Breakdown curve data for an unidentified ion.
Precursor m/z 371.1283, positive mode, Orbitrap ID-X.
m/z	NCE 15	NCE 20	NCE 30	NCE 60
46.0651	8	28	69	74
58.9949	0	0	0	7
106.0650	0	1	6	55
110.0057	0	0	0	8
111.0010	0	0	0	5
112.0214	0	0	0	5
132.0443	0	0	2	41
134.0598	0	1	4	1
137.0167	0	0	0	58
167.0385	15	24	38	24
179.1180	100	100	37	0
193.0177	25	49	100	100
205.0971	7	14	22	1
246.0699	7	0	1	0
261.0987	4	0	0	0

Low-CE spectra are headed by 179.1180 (C10H15N2O+); high-CE spectra are headed by 193.0177 (C7H5N4OS+).
1. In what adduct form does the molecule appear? [M+H]+
2. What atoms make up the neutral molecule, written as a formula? C17H18N6O2S
3. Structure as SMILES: CN(C)C(=O)Cc1ccccc1NC(=O)Nc1cn[nH]c1-c1nccs1
